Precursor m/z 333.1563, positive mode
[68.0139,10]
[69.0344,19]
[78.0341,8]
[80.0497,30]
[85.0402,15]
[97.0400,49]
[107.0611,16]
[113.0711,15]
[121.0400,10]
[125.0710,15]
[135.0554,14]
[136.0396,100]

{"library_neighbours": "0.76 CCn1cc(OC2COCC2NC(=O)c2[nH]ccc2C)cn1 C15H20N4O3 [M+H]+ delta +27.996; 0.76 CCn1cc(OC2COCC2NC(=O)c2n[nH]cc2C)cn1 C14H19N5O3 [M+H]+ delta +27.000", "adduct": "[M+H]+", "neutral_mass": "332.1485", "candidate_formulas": "C16H20N4O4 (+1.7 ppm), C14H25N2O5P (-3.3 ppm), C9H25FN6O2S2 (+7.8 ppm); 49 CHNOPSFCl formulas within 10 ppm", "formula": "C16H20N4O4", "fragments": "136.0396 C7H6NO2+, 107.0611 C6H7N2+, 97.0400 C4H5N2O+, 80.0497 C5H6N+, 69.0344 C4H5O+", "smiles": "CCn1cc(OC2COCC2NC(=O)c2cc(C3CC3)on2)cn1", "name": "5-cyclopropyl-N-[(3S,4S)-4-[(1-ethyl-1H-pyrazol-4-yl)oxy]oxolan-3-yl]-1,2-oxazole-3-carboxamide", "instrument": "Bruker timsTOF Pro 2", "collision_energy": "60 eV", "ccs": "179.4"}
